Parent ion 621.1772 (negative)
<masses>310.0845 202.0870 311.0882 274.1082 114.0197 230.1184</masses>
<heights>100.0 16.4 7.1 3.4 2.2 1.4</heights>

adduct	[2M-H]-
formula	C15H18ClNO4
fragments	310.0845 C15H17ClNO4-, 274.1082 C15H16NO4-, 202.0870 C12H12NO2-
smiles	CC(NC(=O)C1(c2ccccc2Cl)CCOCC1)C(=O)O
instrument	Bruker timsTOF Pro 2
collision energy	20/40/60 eV combined
ccs	233.2
